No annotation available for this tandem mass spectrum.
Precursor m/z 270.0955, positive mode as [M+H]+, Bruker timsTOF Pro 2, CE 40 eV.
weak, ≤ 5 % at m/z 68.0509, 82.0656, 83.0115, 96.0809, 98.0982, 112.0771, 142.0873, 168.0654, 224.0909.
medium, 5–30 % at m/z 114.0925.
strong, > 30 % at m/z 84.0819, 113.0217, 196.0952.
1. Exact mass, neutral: 269.0875
2. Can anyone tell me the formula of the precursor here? C10H15F3NO4+
3. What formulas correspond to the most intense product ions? 224.0909 C9H13F3NO2+; 196.0952 C8H13F3NO+; 142.0873 C7H12NO2+; 114.0925 C6H12NO+; 113.0217 C3H4F3O+; 98.0982 C6H12N+; 84.0819 C5H10N+
4. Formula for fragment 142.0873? C7H12NO2+
5. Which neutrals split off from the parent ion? CH2O2 (formic acid (or H2O + CO)) to 224.0909
6. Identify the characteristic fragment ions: 84.0819 = tetrahydropyridinium (piperidine type)
7. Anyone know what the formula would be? C10H14F3NO4
8. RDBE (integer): 3
9. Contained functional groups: carboxylic acid; amide; piperidine; trifluoromethyl
10. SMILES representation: O=C(O)C1CCCCN1C(=O)COCC(F)(F)F
